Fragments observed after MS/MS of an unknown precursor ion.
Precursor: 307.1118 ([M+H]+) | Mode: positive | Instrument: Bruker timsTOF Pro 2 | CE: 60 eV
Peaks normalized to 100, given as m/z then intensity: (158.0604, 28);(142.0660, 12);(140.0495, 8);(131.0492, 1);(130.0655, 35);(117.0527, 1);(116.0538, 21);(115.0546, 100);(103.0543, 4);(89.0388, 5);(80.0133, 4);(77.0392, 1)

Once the [M+H]+ adduct is accounted for, M = 307.1118 - 1.0073 = 306.1045 Da.
We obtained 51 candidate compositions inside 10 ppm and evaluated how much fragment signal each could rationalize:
C13H12F2N6O +1.5 ppm, 91%
C15H18N2O3S +2.3 ppm, 100%
C9H19N6O2PS +5.7 ppm, 100%
C13H15FN6S -5.8 ppm, 99%
Explained-intensity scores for C15H18N2O3S and C9H19N6O2PS are indistinguishable; the molecular formula is C15H18N2O3S (+2.3 ppm, RDBE 8).
Proposed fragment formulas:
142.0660 C10H8N+, loss of C5H11NO3S
140.0495 C10H6N+, loss of C5H13NO3S
Assign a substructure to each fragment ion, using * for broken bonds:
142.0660 *Nc1ccc(*)c2ccccc12
140.0495 *Nc1ccc(*)c2ccccc12
Conclusion: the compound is CCN(C)S(=O)(=O)c1ccc(NC(C)=O)c2ccccc12, formula C15H18N2O3S.
